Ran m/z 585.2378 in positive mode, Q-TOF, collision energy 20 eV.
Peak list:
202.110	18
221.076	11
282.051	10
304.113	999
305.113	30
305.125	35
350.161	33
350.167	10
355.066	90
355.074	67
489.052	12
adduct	[2M+Na]+
neutral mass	281.1239
formula	C12H18F3NO3
